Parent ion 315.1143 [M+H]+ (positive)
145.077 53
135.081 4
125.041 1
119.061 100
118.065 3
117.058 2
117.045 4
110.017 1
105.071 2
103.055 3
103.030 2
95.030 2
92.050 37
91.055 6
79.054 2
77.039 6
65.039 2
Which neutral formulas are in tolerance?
C17H15FN2O3 (+1.1 ppm), C13H19F4O2P (+3.6 ppm), C16H20ClFO3 (-4.7 ppm), C10H12F2N8O2 (+6.0 ppm), C10H18N8S2 (-8.2 ppm); 53 CHNOPSFCl formulas within 10 ppm
Determine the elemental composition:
C17H15FN2O3
Precursor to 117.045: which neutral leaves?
C10H11FO3
Substructure-indicative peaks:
77.039 = phenyl
Best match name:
{6-methylimidazo[1,2-a]pyridin-2-yl}methyl 3-fluoro-4-methoxybenzoate
Report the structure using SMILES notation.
COc1ccc(C(=O)OCc2cn3cc(C)ccc3n2)cc1F
Which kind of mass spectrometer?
Bruker timsTOF Pro 2
Energy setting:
60 eV
Collision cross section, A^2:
176.7
